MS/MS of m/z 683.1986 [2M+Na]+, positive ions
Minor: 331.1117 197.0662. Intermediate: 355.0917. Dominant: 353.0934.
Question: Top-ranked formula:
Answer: C17H18N2O3S
Question: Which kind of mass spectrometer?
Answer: Bruker timsTOF Pro 2
Question: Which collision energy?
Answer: 20/40/60 eV combined
Question: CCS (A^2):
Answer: 256.9
